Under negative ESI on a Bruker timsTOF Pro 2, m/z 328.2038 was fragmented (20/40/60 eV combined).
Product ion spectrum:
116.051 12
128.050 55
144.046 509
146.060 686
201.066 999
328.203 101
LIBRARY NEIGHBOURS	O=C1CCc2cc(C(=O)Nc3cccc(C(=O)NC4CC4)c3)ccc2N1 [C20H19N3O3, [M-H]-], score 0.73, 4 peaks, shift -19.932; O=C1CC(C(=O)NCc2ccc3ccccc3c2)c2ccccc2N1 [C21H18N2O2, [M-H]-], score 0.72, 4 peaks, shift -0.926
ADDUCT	[M-H]-
FORMULA	C19H27N3O2
RDBE	8
NAME	1-cycloheptyl-1-methyl-3-[(2-oxo-1,2,3,4-tetrahydroquinolin-4-yl)methyl]urea
SMILES	CN(C(=O)NCC1CC(=O)Nc2ccccc21)C1CCCCCC1
